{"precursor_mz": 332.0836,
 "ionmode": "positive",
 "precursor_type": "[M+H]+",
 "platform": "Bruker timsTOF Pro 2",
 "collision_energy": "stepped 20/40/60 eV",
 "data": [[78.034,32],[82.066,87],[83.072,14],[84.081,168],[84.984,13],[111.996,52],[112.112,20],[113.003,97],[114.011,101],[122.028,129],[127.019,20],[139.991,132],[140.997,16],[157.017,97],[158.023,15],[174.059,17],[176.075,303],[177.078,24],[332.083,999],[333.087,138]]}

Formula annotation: C13H18ClN3O3S. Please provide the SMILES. CCS(=O)(=O)N1CCC(NC(=O)c2ccncc2Cl)CC1.
